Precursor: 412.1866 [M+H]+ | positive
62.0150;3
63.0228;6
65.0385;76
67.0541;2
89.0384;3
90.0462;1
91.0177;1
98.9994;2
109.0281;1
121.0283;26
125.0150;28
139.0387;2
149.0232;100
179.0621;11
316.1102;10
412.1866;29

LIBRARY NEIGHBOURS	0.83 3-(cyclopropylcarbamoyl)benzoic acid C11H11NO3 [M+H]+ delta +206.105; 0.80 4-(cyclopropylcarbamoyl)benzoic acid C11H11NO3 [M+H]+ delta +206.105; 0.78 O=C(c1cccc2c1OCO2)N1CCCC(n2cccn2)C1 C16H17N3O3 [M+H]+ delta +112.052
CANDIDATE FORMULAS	C11H29F3N7O2PS (0.0 ppm), C22H25N3O5 (-0.2 ppm), C19H29ClF3NO3 (+1.3 ppm), C15H22F5N7O (-3.1 ppm); 56 CHNOPSFCl formulas within 5 ppm
FORMULA	C22H25N3O5
FRAGMENTS	149.0232 C8H5O3+; 121.0283 C7H5O2+; 65.0385 C5H5+; 63.0228 C5H3+
GROUPS	amide, benzene ring, piperidine, pyrrolidine
SMILES	Cc1oc(C2CCN(C(=O)c3ccc4c(c3)OCO4)CC2)nc1C(=O)N1CCCC1
NAME	1-(2H-1,3-BENZODIOXOLE-5-CARBONYL)-4-[5-METHYL-4-(PYRROLIDINE-1-CARBONYL)-1,3-OXAZOL-2-YL]PIPERIDINE
INSTRUMENT	Orbitrap ID-X, MSn scans merged into one pseudo-MS2
COLLISION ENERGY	merged NCE 20/30/40/60
